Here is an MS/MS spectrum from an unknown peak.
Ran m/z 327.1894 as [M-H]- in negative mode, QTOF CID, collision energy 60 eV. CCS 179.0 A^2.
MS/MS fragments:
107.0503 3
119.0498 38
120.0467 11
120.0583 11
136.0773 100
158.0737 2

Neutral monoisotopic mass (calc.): 328.1962
Formula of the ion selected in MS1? C17H25F2N2O2-
MS2 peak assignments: 136.0773 C8H10NO-; 120.0583 C8H8O-; 119.0498 C8H7O-
Any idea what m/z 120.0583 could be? C8H8O-
What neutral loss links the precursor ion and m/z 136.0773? C9H15F2NO
Formula: C17H26F2N2O2
Rings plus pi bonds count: 5
Can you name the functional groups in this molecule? amide, secondary amine, benzene ring
Structure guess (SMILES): CNC(CC(C)(C)C)C(=O)NC(C)c1cccc(OC(F)F)c1
What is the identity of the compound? N-{1-[3-(difluoromethoxy)phenyl]ethyl}-4,4-dimethyl-2-(methylamino)pentanamide
